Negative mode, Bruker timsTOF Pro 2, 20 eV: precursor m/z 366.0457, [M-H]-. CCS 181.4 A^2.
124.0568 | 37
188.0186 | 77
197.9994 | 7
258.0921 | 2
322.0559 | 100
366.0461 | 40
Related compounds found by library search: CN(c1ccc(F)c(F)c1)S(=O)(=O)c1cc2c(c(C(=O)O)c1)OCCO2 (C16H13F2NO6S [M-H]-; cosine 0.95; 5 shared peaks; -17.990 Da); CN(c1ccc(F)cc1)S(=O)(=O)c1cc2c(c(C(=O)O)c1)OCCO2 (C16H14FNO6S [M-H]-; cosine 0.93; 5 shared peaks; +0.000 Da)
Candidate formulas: C16H14FNO6S (+1.1 ppm), C14H17ClF2NO4P (-6.0 ppm), C8H13ClF3N5O6 (+6.4 ppm), C17H13N5OS2 (-8.7 ppm); 138 CHNOPSFCl formulas within 10 ppm
Molecular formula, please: C16H14FNO6S
Ion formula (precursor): C16H13FNO6S-
Top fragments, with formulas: 322.0559 C15H13FNO4S-, 197.9994 C8H6O4S-, 188.0186 C7H7FNO2S-, 124.0568 C7H7FN-
Which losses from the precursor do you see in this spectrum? CO2 (carbon dioxide) to 322.0559
Q: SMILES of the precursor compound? Cc1ccc(F)cc1NS(=O)(=O)c1cc2c(c(C(=O)O)c1)OCCO2
